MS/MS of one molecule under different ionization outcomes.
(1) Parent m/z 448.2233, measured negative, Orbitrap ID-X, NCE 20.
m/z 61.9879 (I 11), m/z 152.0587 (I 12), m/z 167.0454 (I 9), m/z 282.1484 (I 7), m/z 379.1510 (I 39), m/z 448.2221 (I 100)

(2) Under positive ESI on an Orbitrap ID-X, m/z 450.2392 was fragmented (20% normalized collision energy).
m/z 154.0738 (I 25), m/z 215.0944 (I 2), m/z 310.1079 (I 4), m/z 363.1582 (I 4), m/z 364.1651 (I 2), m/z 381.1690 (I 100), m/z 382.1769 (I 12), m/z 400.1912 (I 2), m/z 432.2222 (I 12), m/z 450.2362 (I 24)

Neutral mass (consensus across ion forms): 449.2306 from 448.2233 as [M-H]-; 449.2319 from 450.2392 as [M+H]+
Formula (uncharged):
C26H31N3O4
Exercise: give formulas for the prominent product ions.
from the [M-H]- precursor, 379.1510 C21H21N3O4-; 282.1484 C18H20NO2-; 152.0587 C7H8N2O2-
Which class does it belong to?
Benzopyrans / 1-benzopyrans
Proposed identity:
Asperversiamide H
Give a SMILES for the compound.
C=CC(C)(C)C1(CC2NC(=O)C3CCCN3C2=O)C(=O)Nc2cc3c(cc21)C=CC(C)(C)O3
Organisms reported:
Aspergillus versicolor
